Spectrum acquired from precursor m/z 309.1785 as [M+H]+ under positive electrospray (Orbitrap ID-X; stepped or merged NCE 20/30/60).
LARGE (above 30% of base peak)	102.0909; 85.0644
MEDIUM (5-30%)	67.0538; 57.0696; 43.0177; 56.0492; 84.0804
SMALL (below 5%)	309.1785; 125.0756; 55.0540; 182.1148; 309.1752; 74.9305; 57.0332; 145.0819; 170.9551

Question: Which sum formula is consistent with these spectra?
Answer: C14H23F3N2O2
Question: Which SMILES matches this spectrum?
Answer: O=C(NCC1CCCC(C(F)(F)F)C1)NCC1CCCO1
